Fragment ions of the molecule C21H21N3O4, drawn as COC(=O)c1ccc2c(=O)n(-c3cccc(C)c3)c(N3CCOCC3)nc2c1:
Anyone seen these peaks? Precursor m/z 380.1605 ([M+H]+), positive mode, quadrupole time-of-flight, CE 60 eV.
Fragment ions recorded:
strong (>30%): 233.071 [C15H9N2O+] 91.055 [C7H7+] 120.045 293.092 [C17H13N2O3+] 234.079 206.081 205.077 [C14H9N2+] 117.058
medium (5-30%): 261.066 [C16H9N2O2+] 207.077 159.092 246.087 [C12H12N3O3+]
CCS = 193.3
